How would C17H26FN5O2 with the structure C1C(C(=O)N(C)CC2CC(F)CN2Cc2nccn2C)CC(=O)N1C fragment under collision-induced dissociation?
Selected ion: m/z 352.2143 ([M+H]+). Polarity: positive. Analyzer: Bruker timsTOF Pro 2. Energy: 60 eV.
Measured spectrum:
> 30 %: 95.0614
5–30 %: 94.0659 / 156.0828 [C8H11FNO+]
≤ 5 %: 114.0721 [C6H9FN+] / 124.0407 [C6H6NO2+] / 98.0609 [C5H8NO+] / 116.0873 [C6H11FN+]
